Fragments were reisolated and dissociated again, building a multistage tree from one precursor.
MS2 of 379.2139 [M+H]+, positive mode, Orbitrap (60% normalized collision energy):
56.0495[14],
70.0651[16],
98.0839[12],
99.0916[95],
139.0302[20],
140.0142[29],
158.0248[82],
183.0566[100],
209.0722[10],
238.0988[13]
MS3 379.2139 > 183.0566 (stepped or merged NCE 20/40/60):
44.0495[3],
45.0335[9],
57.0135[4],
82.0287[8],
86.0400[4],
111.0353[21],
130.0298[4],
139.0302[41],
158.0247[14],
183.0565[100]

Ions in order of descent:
C19H28FN4O3+ -(C11H20N2O)-> C8H8FN2O2+
Q: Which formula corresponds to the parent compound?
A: C19H27FN4O3
Q: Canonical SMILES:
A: O=C(CN1CCN(C(=O)c2cc(F)c[nH]c2=O)CC1)NC1CCC(C)CC1
